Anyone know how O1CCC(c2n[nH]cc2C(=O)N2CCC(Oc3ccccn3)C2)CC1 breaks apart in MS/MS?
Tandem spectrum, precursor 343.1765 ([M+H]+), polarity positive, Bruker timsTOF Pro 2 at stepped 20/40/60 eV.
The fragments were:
mz <- c(343.1770, 133.0764, 165.1026, 179.0819, 248.1397, 106.0655, 70.0657, 96.0449)
intensity <- c(1000, 973, 933, 925, 415, 305, 219, 209)
label <- c("C18H23N4O3+", "C8H9N2+", "C9H13N2O+", "C9H11N2O2+", "C13H18N3O2+", "C7H8N+", "C4H8N+", "C5H6NO+")
CCS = 172.9
